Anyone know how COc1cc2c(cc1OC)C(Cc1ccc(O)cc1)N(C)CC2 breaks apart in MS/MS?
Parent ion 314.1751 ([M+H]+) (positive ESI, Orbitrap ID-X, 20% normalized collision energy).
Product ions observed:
107.049	17	C7H7O+
145.064	4	C10H9O+
189.091	9	C12H13O2+
271.133	6	C17H19O3+
283.133	48	C18H19O3+
314.175	100	C19H24NO3+
